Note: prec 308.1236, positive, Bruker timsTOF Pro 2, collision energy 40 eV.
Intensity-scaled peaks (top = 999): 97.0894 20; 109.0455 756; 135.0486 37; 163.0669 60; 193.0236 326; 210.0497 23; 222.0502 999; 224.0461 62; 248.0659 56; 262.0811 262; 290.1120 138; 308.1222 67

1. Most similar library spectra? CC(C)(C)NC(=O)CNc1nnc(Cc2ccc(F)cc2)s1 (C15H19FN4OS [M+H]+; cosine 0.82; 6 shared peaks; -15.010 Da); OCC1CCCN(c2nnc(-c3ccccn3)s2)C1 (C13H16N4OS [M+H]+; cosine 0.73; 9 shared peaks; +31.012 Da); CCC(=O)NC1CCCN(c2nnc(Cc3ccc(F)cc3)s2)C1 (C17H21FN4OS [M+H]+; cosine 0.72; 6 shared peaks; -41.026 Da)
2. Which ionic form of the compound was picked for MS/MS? [M+H]+
3. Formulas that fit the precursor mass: C12H19F2N3O2S (-0.9 ppm), C10H21F3NO4P (+1.0 ppm), C15H18FN3OS (+2.8 ppm), C9H20F3N3O3S (-4.6 ppm); 37 CHNOPSFCl formulas within 10 ppm
4. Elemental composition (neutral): C15H18FN3OS
5. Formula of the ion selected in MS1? C15H19FN3OS+
6. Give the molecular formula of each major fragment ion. 222.0502 C10H9FN3S+; 193.0236 C9H6FN2S+; 109.0455 C7H6F+
7. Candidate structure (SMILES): CC1CCN(c2nnc(Cc3ccc(F)cc3)s2)CC1O
